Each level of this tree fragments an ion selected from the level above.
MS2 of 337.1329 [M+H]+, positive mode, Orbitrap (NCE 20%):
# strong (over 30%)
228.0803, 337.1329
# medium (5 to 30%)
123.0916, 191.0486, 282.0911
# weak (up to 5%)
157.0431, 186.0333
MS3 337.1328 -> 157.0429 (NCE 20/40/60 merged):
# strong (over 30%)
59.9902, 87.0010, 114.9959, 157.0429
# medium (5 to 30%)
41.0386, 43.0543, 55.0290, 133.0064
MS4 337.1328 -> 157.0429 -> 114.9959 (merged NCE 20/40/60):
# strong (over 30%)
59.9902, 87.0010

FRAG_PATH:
C15H21N4O3S+ -(C9H12N2O2)-> C6H9N2OS+ -(C3H6)-> C3H3N2OS+
- Which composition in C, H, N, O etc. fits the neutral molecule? C15H20N4O3S
- Proposed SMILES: c1(S(=O)(=O)N2CC(Oc3ccnc(C)c3)C2)cn(C(C)C)cn1
